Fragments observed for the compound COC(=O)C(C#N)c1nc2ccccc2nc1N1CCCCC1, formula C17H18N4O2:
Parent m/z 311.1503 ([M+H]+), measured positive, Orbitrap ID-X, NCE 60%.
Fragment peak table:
<mz>41.0385 69.0697 84.0807 107.0489 156.0555 168.0557 170.0713 183.0663 195.0665 196.0506 196.0869 211.0616 223.0616 223.0981 224.1185 229.0723 249.1136 250.1216 251.1293 279.1245</mz>
<rel>68 143 36 63 68 99 71 71 1000 70 138 422 140 209 340 113 243 59 236 45</rel>
